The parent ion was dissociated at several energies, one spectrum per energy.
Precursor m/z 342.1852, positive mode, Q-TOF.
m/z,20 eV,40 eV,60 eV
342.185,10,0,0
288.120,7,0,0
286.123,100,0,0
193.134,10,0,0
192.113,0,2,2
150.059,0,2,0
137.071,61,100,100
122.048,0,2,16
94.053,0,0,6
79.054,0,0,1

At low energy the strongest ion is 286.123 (C12H20N3O3S+), but at high energy 137.071 (C7H9N2O+) outgrows it.
{"adduct": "[M+H]+", "fragments": "286.123 C12H20N3O3S+; 137.071 C7H9N2O+", "formula": "C16H27N3O3S", "name": "1-tert-butyl-N-(1,1-dioxo-1lambda6-thiolan-3-yl)-N-methyl-5-(propan-2-yl)-1H-pyrazole-3-carboxamide", "smiles": "CC(C)c1cc(C(=O)N(C)C2CCS(=O)(=O)C2)nn1C(C)(C)C"}
